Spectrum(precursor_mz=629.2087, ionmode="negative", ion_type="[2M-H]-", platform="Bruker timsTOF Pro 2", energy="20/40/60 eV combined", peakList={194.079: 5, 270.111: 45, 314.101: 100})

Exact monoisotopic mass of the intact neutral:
315.1082
Elemental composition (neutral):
C15H16F3NO3
Which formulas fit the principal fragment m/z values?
314.101 C15H15F3NO3-, 270.111 C14H15F3NO-
Compound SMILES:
O=C(O)c1cccc(NC(=O)C2CCCC(C(F)(F)F)C2)c1
